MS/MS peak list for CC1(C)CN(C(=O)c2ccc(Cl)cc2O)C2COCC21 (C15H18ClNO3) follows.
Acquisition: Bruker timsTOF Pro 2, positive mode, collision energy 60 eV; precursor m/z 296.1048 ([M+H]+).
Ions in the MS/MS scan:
[72.985, 24], [95.086, 3], [99.000, 100], [124.113, 4], [126.995, 40], [142.123, 5], [154.990, 73]
Collision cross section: 167.1
